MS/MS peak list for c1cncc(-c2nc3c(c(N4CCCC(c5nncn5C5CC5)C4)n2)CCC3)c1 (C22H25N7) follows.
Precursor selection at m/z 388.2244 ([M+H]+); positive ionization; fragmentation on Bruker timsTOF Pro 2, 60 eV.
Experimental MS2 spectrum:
134.072:482[C7H8N3+] 136.087:457[C7H10N3+] 160.088:410[C9H10N3+] 176.119:721[C10H14N3+] 196.088:999[C12H10N3+] 225.115:499[C13H13N4+] 239.130:556[C14H15N4+] 251.130:466[C15H15N4+]
CCS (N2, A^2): 194.6
